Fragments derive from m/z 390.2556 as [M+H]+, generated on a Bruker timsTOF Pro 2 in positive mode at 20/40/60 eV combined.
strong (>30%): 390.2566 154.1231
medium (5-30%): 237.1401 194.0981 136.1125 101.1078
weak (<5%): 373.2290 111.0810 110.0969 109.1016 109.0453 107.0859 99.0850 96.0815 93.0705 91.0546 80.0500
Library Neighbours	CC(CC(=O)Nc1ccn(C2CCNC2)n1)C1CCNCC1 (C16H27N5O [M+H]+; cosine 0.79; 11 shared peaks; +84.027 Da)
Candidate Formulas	C22H32FN3O2 (+1.2 ppm), C11H32FN9O5 (-7.0 ppm), C18H28FN9 (+8.1 ppm), C17H30F3N7 (-8.1 ppm), C19H36ClN3O3 (+9.8 ppm); 32 CHNOPSFCl formulas within 10 ppm
Formula	C22H32FN3O2
Fragments	237.1401 C13H18FN2O+; 194.0981 C11H13FNO+; 154.1231 C9H16NO+; 136.1125 C9H14N+; 110.0969 C7H12N+; 109.0453 C7H6F+; 107.0859 C8H11+; 101.1078 C5H13N2+
Diagnostic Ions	109.0453 = fluorobenzyl
Smiles	C(=O)(Cc1cccc(F)c1)N1CCCN(C(=O)CC(C)C2CCNCC2)CC1
